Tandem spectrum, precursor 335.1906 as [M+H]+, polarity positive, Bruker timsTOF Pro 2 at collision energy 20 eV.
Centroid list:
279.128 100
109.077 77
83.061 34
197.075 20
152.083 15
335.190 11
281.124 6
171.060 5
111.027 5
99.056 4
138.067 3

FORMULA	C17H26N4OS
NAME	1-[1-(1-tert-butyl-3-methyl-1H-pyrazol-4-yl)ethyl]-3-[(5-methylthiophen-2-yl)methyl]urea
SMILES	Cc1ccc(CNC(=O)NC(C)c2cn(C(C)(C)C)nc2C)s1
